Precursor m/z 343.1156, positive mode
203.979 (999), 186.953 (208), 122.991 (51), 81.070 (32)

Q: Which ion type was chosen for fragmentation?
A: [M+H]+
Q: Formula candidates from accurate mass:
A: C12H20F6O2S (-1.5 ppm), C14H22Cl2F2N2O (+1.7 ppm), C15H19F5OS (+1.9 ppm), C15H22N2O3S2 (+3.3 ppm), C13H24Cl2N2O4 (-8.7 ppm); 83 CHNOPSFCl formulas within 10 ppm
Q: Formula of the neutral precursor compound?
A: C15H22N2O3S2
Q: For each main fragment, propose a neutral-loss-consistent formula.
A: 203.979 C6H6NO3S2+; 186.953 C6H3O3S2+; 122.991 C6H3OS+
Q: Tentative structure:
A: Cc1cc(S(N)(=O)=O)sc1C(=O)N1CCCC2CCCCC21
Q: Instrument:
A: Bruker timsTOF Pro 2
Q: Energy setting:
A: 40 eV
Q: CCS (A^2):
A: 179.2
